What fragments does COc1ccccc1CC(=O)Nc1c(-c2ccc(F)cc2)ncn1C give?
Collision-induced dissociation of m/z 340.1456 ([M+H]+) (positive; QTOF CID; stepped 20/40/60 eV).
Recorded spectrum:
91.0545 = 23 (C7H7+)
121.0653 = 18 (C8H9O+)
124.0561 = 13
151.0670 = 6
191.0785 = 7
192.0937 = 39 (C10H11FN3+)
218.0731 = 25 (C11H9FN3O+)
340.1466 = 100 (C19H19FN3O2+)
